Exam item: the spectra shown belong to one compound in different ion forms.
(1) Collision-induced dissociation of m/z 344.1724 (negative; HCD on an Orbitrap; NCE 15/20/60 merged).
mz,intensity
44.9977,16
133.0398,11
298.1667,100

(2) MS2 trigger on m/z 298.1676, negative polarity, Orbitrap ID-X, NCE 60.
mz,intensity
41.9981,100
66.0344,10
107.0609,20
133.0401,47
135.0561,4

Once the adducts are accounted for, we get 299.1742 from 344.1724 as [M+HCOO]-, 299.1749 from 298.1676 as [M-H]-.
FORMULA	C16H21N5O
FRAGMENTS	from the [M-H]- precursor, 135.0561 C7H7N2O-, 133.0401 C7H5N2O-, 107.0609 C6H7N2-, 66.0344 C4H4N-, 41.9981 CNO-
SMILES	Cc1cc(NC(=O)N2CCC(Cc3cnn(C)c3)C2)ccn1
